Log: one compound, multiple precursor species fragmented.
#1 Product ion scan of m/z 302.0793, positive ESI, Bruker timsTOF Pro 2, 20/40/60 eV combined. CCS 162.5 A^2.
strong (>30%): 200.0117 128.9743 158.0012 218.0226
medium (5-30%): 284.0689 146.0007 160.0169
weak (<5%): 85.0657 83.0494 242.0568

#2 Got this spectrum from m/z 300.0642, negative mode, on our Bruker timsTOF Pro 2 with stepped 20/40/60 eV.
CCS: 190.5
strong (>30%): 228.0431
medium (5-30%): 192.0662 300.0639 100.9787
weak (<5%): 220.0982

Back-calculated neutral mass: 301.0720 from 302.0793 as [M+H]+, 301.0715 from 300.0642 as [M-H]-.
1. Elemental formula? C13H16ClNO5
2. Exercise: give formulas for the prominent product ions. from the [M-H]- precursor, 228.0431 C10H11ClNO3-; 192.0662 C10H10NO3-; 100.9787 C4H2ClO-
3. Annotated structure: O=C(O)CCN(C(=O)c1ccc(Cl)o1)C1CCOCC1
